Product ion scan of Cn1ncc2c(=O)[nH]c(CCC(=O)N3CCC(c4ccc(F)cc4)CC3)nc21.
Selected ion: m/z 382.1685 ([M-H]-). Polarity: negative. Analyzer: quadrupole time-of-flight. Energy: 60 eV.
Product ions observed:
64.007 4
79.031 11
147.057 3
149.046 3 C6H5N4O-
160.039 20
175.063 100 C8H7N4O-
202.049 2 C9H6N4O2-
203.058 5 C9H7N4O2-
CCS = 188.8
